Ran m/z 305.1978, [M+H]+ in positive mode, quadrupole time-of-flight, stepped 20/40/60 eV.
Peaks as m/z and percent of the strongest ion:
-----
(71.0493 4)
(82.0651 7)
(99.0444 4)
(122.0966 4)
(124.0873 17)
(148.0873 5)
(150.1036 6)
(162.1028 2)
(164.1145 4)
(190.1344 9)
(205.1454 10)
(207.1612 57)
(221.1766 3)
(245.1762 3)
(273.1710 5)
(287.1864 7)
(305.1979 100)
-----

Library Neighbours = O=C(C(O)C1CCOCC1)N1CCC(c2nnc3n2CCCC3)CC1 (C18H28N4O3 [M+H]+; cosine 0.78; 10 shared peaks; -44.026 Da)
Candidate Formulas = C9H24N10S (-0.3 ppm), C13H25FN4O3 (-1.8 ppm), C16H24N4O2 (+2.0 ppm), C14H29N2O3P (-3.5 ppm); 12 CHNOPSFCl formulas within 10 ppm
Formula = C16H24N4O2
Fragments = 287.1864 C16H23N4O+, 207.1612 C11H19N4+, 205.1454 C11H17N4+, 190.1344 C11H16N3+, 124.0873 C6H10N3+
Name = rac-1-[(1R,2R)-2-methoxycyclopropanecarbonyl]-4-{5H,6H,7H,8H-[1,2,4]triazolo[4,3-a]pyridin-3-yl}piperidine
Smiles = COC1CC1C(=O)N1CCC(c2nnc3n2CCCC3)CC1
